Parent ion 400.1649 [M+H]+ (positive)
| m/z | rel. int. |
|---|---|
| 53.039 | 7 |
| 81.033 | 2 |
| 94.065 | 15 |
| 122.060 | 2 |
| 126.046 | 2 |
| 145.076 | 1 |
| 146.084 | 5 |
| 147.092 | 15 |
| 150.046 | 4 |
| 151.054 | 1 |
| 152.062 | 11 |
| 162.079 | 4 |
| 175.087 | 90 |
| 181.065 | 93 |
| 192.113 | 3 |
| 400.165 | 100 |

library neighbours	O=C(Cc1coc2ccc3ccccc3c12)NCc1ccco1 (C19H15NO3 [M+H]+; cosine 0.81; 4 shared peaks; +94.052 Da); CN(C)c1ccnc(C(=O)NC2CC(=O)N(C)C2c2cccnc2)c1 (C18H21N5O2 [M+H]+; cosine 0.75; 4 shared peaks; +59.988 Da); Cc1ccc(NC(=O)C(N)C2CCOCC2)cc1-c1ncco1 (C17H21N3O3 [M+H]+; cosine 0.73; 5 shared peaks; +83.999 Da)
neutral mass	399.1583
formula	C24H21N3O3
fragments	181.065 C13H9O+; 175.087 C10H11N2O+; 147.092 C9H11N2+
smiles	n1c(-c2ccco2)cn(C)c1CCNC(=O)C1c2ccccc2Oc2ccccc21
instrument	Orbitrap ID-X, MSn scans merged into one pseudo-MS2
collision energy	stepped or merged NCE 20/40/45/60
